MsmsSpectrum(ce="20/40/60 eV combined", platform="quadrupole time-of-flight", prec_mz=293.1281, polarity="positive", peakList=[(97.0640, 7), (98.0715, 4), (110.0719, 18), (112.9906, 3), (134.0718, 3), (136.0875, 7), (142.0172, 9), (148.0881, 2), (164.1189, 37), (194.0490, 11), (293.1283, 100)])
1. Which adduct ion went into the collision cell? [M+H]+
2. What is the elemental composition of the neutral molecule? C13H17ClN6
3. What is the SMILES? Cn1cnnc1CC1CCN(c2ncc(Cl)cn2)CC1
